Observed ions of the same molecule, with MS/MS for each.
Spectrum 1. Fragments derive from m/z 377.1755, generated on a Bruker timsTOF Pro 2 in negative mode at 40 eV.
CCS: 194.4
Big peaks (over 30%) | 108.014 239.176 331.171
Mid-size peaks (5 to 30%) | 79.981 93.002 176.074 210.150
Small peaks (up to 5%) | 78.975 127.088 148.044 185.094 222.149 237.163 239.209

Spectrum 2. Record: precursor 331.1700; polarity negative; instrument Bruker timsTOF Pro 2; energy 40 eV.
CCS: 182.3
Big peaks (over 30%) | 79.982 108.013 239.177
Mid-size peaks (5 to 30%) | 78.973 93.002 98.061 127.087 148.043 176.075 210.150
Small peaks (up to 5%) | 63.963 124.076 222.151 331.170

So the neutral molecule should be 332.1773 from 377.1755 as [M+HCOO]-; 332.1773 from 331.1700 as [M-H]-.
Which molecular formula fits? C15H28N2O4S
Give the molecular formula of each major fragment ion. from the [M+HCOO]- precursor, 331.171 C15H27N2O4S-; 239.176 C13H23N2O2-; 210.150 C12H20NO2-; 108.014 C2H6NO2S-; 93.002 C2H5O2S-
Which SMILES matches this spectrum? O=S(=O)(CC)N1CCC(C(=O)NC2CCOC(C)(C)C2)CC1
